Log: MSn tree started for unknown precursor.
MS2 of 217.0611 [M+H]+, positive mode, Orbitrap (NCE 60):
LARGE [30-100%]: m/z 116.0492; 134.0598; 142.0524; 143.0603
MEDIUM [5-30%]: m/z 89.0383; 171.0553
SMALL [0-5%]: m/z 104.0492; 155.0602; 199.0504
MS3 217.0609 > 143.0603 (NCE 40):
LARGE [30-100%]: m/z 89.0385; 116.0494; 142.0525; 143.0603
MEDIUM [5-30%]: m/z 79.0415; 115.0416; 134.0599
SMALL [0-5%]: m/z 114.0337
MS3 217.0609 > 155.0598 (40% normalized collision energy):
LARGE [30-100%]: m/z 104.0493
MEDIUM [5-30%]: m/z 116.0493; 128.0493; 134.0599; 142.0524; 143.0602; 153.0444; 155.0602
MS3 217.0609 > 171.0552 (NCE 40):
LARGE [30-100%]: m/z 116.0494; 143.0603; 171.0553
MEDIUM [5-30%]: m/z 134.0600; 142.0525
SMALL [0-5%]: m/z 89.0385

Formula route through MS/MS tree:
C11H9N2O3+ -(C2H2O3)-> C9H7N2+
C11H9N2O3+ -(CH2O3)-> C10H7N2+
C11H9N2O3+ -(CH2O2)-> C10H7N2O+
Deduce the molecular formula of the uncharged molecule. C11H8N2O3
Molecular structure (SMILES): c1(-c2ccc(C(=O)O)c(=O)[nH]2)cccnc1
